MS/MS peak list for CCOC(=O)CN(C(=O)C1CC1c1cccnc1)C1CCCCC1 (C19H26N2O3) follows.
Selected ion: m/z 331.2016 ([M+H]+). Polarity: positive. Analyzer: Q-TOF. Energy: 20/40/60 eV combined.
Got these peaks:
91.0549:17 <C7H7+>,104.0715:4 <C4H10NO2+>,117.0581:14 <C8H7N+>,118.0660:68 <C8H8N+>,120.0792:2,128.0505:3 <C9H6N+>,146.0609:46 <C9H8NO+>,164.0715:5 <C9H10NO2+>,186.1494:8 <C10H20NO2+>,249.1237:4 <C13H17N2O3+>,331.2022:100 <C19H27N2O3+>
